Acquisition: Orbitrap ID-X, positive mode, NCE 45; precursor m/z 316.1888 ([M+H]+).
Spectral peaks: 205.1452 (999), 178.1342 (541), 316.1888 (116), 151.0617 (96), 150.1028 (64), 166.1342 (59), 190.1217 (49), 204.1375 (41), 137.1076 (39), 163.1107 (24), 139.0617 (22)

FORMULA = C15H21N7O
SMILES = CN(Cc1nnc2n1CCNC2=O)c1ccnc(C(C)(C)C)n1
